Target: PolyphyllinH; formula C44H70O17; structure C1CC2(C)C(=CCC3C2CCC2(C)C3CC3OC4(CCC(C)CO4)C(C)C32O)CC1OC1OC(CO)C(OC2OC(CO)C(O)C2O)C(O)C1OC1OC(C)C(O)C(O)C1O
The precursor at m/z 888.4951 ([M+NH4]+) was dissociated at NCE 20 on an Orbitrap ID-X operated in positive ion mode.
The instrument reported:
71.0486 7
85.0279 28
111.0433 5
115.0384 13
129.0540 39
147.0645 27
225.0752 7
243.0856 10
273.0955 7
279.1070 19
309.1171 13
395.2941 48
413.3044 100
575.3573 6
